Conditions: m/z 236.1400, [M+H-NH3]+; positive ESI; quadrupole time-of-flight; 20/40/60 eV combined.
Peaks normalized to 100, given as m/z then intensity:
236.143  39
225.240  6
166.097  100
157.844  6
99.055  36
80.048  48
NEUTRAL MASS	252.1586
PRECURSOR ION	C12H18N3O2+
FRAGMENTS	166.097 C8H12N3O+; 99.055 C4H7N2O+; 80.048 C5H6N+
FORMULA	C12H20N4O2
RDBE	5
GROUPS	amide; methoxy; aniline nitrogen; pyrimidine
NAME	3-[(6-methoxy-2,5-dimethylpyrimidin-4-yl)amino]-2,2-dimethylpropanamide
SMILES	COc1nc(C)nc(NCC(C)(C)C(N)=O)c1C
